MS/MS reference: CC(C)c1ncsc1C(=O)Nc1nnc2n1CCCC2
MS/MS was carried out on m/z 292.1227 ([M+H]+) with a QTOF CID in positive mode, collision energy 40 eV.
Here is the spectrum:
**Dominant** 128.0533 [C6H10NS+]; 165.0777 [C7H9N4O+]
**Intermediate** 112.0221 [C5H6NS+]; 113.0298 [C5H7NS+]; 123.0306 [C4H3N4O+]; 154.0325 [C7H8NOS+]
**Minor** 137.0463 [C5H5N4O+]
Ion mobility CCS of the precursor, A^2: 169.3
